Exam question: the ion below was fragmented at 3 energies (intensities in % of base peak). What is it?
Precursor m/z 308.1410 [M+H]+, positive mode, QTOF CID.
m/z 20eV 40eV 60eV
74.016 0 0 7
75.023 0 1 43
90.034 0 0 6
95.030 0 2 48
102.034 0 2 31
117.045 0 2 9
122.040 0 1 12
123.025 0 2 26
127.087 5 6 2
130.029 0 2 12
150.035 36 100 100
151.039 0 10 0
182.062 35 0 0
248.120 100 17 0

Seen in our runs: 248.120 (C13H15FN3O+) tops the low-energy scan, 150.035 (C8H5FNO+) tops the high-energy scan.
Question: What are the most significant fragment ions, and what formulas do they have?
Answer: 248.120 C13H15FN3O+, 182.062 C9H9FNO2+, 150.035 C8H5FNO+, 130.029 C8H4NO+, 123.025 C7H4FO+, 122.040 C7H5FN+, 102.034 C7H4N+, 95.030 C6H4F+
Question: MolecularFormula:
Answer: C15H18FN3O3
Question: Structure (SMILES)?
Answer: COC(=O)c1c(F)cccc1NCc1nnc(C(C)(C)C)o1
Question: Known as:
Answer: methyl 2-{[(5-tert-butyl-1,3,4-oxadiazol-2-yl)methyl]amino}-6-fluorobenzoate
